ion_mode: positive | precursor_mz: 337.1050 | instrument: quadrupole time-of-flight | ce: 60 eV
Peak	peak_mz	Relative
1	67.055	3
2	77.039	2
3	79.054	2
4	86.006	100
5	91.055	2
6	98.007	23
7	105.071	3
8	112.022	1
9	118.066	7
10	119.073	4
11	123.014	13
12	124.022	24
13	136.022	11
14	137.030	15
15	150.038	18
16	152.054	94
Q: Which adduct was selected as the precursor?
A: [M+H]+
Q: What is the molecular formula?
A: C16H20N2O2S2
Q: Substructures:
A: sulfonamide, benzene ring, thiazole
Q: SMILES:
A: Cc1ccc(C)cc1S(=O)(=O)NC1(c2nccs2)CCCC1
Q: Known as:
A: 2,5-dimethyl-N-[1-(1,3-thiazol-2-yl)cyclopentyl]benzene-1-sulfonamide
